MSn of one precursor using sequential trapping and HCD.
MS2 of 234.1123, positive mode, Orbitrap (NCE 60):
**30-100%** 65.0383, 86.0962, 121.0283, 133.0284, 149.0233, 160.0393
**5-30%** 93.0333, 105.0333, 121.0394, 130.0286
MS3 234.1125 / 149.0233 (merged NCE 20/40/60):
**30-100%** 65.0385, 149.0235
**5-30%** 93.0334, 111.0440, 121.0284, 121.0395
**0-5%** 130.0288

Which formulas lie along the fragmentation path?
C13H16NO3+, minus C5H11N gives C8H5O3+
Question: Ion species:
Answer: [M+H]+
Question: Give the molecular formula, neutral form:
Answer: C13H15NO3
Question: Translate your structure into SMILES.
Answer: O=C(O)c1ccccc1C(=O)N1CCCCC1
